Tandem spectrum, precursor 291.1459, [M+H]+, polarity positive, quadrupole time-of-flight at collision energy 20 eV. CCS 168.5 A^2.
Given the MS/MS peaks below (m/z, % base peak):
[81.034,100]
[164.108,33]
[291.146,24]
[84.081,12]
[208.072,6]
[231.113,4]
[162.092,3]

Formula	C14H18N4O3
Groups	ester, methoxy, tertiary amine, piperidine, furan
Smiles	COC(=O)c1cn(C2CCN(Cc3ccco3)CC2)nn1
